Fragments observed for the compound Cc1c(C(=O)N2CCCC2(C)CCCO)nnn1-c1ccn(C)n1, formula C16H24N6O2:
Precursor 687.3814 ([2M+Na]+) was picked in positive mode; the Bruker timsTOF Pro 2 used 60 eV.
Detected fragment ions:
+++ above 30% of base peak:
327.179 / 355.185 [C16H24N6NaO2+]
++ 5-30%:
164.107 / 186.065 / 328.175
+ below 5%:
146.095 / 298.164
